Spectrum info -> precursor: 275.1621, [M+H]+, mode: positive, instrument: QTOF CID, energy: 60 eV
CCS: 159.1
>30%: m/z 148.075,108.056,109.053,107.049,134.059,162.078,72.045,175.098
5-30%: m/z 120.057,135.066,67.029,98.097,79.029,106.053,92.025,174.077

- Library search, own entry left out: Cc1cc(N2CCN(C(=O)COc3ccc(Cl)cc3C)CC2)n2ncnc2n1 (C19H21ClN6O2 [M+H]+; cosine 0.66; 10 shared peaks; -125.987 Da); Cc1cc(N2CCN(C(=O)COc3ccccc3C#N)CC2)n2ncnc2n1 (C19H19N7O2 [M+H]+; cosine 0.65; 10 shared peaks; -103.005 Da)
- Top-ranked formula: C13H18N6O
- What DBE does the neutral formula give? 8
- Substructures: amide; pyrrolidine; pyrimidine
- Write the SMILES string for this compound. Cc1cc(N2CCCC2C(=O)N(C)C)n2ncnc2n1
